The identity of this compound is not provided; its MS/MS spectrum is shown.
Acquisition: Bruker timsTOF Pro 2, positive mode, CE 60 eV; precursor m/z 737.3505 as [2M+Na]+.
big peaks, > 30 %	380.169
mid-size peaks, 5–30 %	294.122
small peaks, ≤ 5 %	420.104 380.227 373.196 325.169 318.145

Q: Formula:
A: C18H23N5O3
Q: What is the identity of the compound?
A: 3-[(3R,4R)-3-cyclopropyl-4-[3-(methoxymethyl)-1H-1,2,4-triazol-5-yl]pyrrolidine-1-carbonyl]-2-methoxypyridine
Q: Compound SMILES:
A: COCc1n[nH]c(C2CN(C(=O)c3cccnc3OC)CC2C2CC2)n1
